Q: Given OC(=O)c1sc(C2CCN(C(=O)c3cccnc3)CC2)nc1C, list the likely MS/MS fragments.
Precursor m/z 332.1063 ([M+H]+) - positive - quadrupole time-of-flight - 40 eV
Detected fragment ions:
78.034 / 51 C5H4N+; 80.050 / 3 C5H6N+; 82.065 / 4 C5H8N+; 106.029 / 100 C6H4NO+; 108.045 / 17 C6H6NO+; 144.012 / 2 C5H6NO2S+; 216.113 / 3
CCS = 172.2
